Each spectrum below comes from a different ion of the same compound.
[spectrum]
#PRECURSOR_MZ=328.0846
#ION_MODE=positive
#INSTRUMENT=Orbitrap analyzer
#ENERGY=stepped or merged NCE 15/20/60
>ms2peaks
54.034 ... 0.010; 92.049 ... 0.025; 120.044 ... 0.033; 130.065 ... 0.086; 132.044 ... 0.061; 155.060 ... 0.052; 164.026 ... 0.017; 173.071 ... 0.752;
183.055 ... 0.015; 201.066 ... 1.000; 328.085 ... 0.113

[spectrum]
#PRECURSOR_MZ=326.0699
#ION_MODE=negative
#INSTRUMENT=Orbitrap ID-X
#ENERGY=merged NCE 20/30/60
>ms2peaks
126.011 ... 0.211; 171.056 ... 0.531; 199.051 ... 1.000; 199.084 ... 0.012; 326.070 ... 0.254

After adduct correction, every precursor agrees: 327.0773 from 328.0846 as [M+H]+, 327.0772 from 326.0699 as [M-H]-.
formula	C17H14ClN3O2
fragments	from the [M+H]+ precursor, 201.066 C11H9N2O2+; 173.071 C10H9N2O+; 155.060 C10H7N2+; 132.044 C8H6NO+; 130.065 C9H8N+
smiles	O=C(CCc1nc(=O)c2ccccc2[nH]1)Nc1cccc(Cl)c1
name	N-(3-chlorophenyl)-3-(4-oxo-3,4-dihydroquinazolin-2-yl)propanamide
